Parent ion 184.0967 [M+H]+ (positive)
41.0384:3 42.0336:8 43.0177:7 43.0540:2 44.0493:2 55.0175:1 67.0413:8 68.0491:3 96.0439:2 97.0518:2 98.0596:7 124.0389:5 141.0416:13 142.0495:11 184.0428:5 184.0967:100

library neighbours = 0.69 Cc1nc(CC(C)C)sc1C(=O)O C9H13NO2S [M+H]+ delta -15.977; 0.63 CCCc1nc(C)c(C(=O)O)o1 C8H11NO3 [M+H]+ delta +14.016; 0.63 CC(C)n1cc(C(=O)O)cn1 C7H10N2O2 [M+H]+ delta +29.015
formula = C9H13NO3
neutral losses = C3H6 (propene) to 142.0495
smiles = Cc1nc(CC(C)C)oc1C(=O)O
instrument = Orbitrap ID-X
collision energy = NCE 20/45/60 merged
